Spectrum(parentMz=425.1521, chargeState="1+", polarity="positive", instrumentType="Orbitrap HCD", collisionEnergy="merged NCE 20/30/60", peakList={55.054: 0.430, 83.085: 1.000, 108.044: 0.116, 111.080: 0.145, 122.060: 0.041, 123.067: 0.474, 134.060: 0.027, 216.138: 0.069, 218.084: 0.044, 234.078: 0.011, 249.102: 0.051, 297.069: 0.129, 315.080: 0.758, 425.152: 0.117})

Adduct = [M+H]+
Neutral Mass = 424.1457
Precursor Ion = C23H25N2O4S+
Fragments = 315.080 C16H15N2O3S+, 123.067 C7H9NO+, 111.080 C7H11O+, 83.085 C6H11+, 55.054 C4H7+
Formula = C23H24N2O4S
Rdbe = 13
Groups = amide, methoxy, sulfonamide, benzene ring, pyridine
Smiles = COc1ccc(N(C(=O)C2CCCCC2)S(=O)(=O)c2cccc3cccnc23)cc1
